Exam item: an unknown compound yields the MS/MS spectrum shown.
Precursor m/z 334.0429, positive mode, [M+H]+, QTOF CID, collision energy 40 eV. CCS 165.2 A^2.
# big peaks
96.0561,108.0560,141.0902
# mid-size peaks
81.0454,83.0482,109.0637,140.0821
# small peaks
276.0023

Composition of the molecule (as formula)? C12H13ClFN3O3S
Elucidated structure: COCCn1ccc(NS(=O)(=O)c2cc(F)ccc2Cl)n1
